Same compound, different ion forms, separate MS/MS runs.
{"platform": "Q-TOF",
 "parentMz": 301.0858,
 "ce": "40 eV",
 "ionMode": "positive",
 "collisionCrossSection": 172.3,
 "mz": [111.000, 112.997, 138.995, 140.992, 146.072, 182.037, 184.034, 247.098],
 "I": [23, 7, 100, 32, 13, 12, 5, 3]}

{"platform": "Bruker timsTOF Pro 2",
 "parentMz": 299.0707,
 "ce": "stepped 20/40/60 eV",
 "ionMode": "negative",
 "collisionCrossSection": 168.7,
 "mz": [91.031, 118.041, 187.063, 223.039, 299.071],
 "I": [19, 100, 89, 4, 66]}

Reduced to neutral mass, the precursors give 300.0785 from 301.0858 as [M+H]+; 300.0780 from 299.0707 as [M-H]-.
1. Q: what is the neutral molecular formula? C15H13ClN4O
2. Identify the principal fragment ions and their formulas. from the [M+H]+ precursor, 182.037 C9H9ClNO+, 146.072 C8H8N3+, 138.995 C7H4ClO+, 111.000 C6H4Cl+
3. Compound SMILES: N#Cc1ccc(NCCNC(=O)c2ccccc2Cl)nc1
